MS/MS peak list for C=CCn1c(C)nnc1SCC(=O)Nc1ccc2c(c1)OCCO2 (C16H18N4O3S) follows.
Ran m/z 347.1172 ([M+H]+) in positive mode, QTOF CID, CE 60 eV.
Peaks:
164.0716:100[C9H10NO2+] 108.0453:97[C6H6NO+] 136.0399:70[C7H6NO2+] 95.0374:61 162.0549:54[C9H8NO2+] 137.0597:54[C8H9O2+] 128.0277:49[C4H6N3S+] 151.0628:47
Ion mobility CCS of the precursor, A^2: 183.5
